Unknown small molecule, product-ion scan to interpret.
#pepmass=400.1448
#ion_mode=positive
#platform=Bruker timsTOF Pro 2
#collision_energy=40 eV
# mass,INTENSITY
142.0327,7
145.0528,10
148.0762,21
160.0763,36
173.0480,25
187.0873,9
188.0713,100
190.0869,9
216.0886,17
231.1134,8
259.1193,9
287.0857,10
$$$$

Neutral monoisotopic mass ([M+H]+): 400.1448 - 1.0073 = 399.1375 Da
131 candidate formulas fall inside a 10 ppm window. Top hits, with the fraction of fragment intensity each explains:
C16H22FN5O4S -0.3 ppm, 100%
C14H16F3N9O2 -1.0 ppm, 100%
C17H26N3O4PS -1.6 ppm, 100%
C19H21N5O3S +2.5 ppm, 100%
Product-ion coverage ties C19H21N5O3S with C14H16F3N9O2; formula assigned as C19H21N5O3S (+2.5 ppm, RDBE 12).
Reading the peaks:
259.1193 C13H15N4O2+, loss of C6H7NOS
142.0327 C6H8NOS+, loss of C13H14N4O2
Assigned: 4-[1-(4-methoxyphenyl)-5-methyl-1H-1,2,3-triazole-4-carbonyl]-3-(4-methyl-1,3-thiazol-2-yl)morpholine / C19H21N5O3S / COc1ccc(-n2nnc(C(=O)N3CCOCC3c3nc(C)cs3)c2C)cc1
